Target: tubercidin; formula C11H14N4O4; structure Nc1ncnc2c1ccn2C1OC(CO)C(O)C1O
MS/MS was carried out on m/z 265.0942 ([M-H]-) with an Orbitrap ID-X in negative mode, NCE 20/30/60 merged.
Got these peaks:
<mz>91.0297 106.0408 133.0516 265.0933</mz>
<intensity>30 8 100 56</intensity>
